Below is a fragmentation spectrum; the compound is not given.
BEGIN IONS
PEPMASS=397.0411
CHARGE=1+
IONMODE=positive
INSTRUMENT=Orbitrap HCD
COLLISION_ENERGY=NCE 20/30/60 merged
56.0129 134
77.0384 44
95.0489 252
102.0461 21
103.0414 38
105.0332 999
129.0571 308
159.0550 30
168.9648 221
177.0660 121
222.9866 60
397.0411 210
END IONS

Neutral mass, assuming [M+H]+: 397.0411 - 1.0073 = 396.0338 Da.
The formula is C17H13BrN6O (+1.0 ppm, RDBE 14).
Reading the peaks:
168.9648 C7H6Br+, loss of C10H8N6O
77.0384 C6H5+, loss of C11H9BrN6O; phenyl
Output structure n1nn(Cc2noc(-c3ccccc3)n2)nc1Cc1ccccc1Br, formula C17H13BrN6O.
